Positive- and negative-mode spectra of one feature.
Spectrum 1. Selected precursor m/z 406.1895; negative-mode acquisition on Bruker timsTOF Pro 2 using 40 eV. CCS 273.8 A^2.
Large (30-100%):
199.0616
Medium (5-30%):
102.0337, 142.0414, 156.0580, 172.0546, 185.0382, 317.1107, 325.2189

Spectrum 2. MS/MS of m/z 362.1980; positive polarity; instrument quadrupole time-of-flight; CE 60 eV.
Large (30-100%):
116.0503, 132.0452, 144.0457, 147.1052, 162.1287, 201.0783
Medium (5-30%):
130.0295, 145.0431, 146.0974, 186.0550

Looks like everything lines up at 361.1913 from 406.1895 as [M+HCOO]-; 361.1907 from 362.1980 as [M+H]+ neutral.
Q: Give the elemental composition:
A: C21H23N5O
Q: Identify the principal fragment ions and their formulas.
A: from the [M+H]+ precursor, 201.0783 C10H9N4O+, 162.1287 C11H16N+, 147.1052 C10H13N+, 146.0974 C10H12N+, 116.0503 C8H6N+
Q: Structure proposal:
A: CCc1ccc(NCc2nnc3n(C)c(=O)c4ccccc4n23)cc1CC
